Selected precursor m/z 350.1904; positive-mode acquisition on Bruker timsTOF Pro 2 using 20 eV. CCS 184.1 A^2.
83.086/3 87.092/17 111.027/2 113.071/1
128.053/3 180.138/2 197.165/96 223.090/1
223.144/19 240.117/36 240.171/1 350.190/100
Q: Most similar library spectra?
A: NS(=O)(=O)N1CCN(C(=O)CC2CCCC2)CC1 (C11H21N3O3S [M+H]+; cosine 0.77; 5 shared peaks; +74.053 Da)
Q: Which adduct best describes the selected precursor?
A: [M+H]+
Q: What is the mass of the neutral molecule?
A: 349.1824
Q: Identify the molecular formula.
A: C18H27N3O2S
Q: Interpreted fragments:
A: 240.117 C11H18N3OS+; 223.144 C12H19N2O2+; 197.165 C11H21N2O+; 87.092 C4H11N2+
Q: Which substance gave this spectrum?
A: 1-(1-cyclohexanecarbonylpyrrolidin-3-yl)-3-[2-(thiophen-2-yl)ethyl]urea
Q: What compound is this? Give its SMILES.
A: O=C(NCCc1cccs1)NC1CCN(C(=O)C2CCCCC2)C1
